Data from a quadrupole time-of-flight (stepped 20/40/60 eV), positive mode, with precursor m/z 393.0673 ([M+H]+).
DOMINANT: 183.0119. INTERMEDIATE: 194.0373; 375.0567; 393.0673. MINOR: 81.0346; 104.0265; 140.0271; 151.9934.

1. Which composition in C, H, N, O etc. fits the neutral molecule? C18H17ClN2O4S
2. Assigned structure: CS(=O)(=O)c1ccccc1C(=O)NC1CCN(c2ccccc2Cl)C1=O
